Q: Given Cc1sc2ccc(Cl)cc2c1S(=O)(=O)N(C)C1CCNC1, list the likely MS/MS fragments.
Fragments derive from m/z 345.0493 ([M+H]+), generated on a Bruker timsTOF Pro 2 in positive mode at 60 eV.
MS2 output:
major (> 30 %): 134.019,145.011,146.019,180.988,196.983. moderate (5–30 %): 99.093,102.047,125.016,133.011,137.017,142.973,168.988.
Collision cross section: 176.3
